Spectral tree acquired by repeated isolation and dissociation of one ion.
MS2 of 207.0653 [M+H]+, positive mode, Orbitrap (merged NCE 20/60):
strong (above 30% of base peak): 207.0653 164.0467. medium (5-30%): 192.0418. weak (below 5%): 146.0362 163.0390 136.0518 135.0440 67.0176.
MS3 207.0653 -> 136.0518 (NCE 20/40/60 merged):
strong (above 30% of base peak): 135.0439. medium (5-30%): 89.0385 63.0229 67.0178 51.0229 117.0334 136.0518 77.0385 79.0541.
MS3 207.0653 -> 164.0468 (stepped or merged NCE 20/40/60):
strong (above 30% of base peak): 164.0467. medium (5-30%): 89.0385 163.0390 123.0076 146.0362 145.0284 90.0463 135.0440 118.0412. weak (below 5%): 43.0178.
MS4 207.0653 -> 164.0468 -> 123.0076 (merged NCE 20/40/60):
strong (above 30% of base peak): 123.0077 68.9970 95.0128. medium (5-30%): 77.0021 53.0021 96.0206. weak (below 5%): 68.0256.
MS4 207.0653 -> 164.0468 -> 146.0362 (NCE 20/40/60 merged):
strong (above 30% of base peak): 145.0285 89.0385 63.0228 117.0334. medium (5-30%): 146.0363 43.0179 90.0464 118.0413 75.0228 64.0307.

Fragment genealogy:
C11H11O4+ -(C2H3O)-> C9H8O3+ -(C3H5)-> C6H3O3+
C11H11O4+ -(C2H3O)-> C9H8O3+ -(H2O)-> C9H6O2+
{"formula": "C11H10O4", "class": "Benzopyrans", "np_class": "Polyketides; Chromanes", "name": "Eugenin", "smiles": "COc1cc(O)c2c(=O)cc(C)oc2c1"}
